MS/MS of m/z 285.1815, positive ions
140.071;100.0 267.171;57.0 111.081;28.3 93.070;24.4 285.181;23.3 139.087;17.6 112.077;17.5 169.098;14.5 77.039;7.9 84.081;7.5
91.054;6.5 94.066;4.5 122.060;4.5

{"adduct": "[M+H]+", "candidate_formulas": "C14H24N2O4 (+2.2 ppm), C12H26F2N2OS (+2.9 ppm), C14H24F4O (-7.4 ppm), C14H27ClF2O (+8.4 ppm); 13 CHNOPSFCl formulas within 10 ppm", "formula": "C14H24N2O4", "fragments": "267.171 C14H23N2O3+; 140.071 C7H10NO2+; 111.081 C7H11O+", "neutral_losses": "H2O (water) to 267.171", "diagnostic_ions": "84.081 = tetrahydropyridinium (piperidine type)", "groups": "carboxylic acid, amide, lactam", "smiles": "CC(C)CC(CNC(=O)C1CCN(C)C(=O)C1)C(=O)O", "instrument": "Bruker timsTOF Pro 2", "collision_energy": "20/40/60 eV combined", "ccs": "163.8"}
